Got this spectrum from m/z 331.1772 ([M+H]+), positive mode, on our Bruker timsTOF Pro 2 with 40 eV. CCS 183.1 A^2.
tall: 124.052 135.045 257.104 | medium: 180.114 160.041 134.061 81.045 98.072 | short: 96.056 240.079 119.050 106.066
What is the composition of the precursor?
C17H23N4O3+
To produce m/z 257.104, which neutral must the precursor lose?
C4H10O
Give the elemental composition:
C17H22N4O3
Q: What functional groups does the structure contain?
carboxylic acid; urea; benzene ring; pyrazole
What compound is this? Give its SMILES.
CC(C)Cn1ncc(NC(=O)NCc2cccc(C(=O)O)c2)c1C
